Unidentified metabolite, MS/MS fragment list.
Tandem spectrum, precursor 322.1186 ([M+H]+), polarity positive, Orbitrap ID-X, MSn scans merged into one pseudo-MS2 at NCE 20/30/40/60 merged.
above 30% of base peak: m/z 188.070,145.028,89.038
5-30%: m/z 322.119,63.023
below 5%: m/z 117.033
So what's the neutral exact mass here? 321.1113
Proposed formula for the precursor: C18H16N3O3+
Peak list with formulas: 188.070 C11H10NO2+; 145.028 C9H5O2+; 89.038 C7H5+
Give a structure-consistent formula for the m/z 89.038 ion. C7H5+
Single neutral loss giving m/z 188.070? C7H6N2O
Deduce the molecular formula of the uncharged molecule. C18H15N3O3
What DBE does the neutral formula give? 13
Functional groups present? amide, benzene ring, furan, pyrazole
Annotation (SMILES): O=C(NCCn1cc(-c2ccco2)cn1)c1cc2ccccc2o1
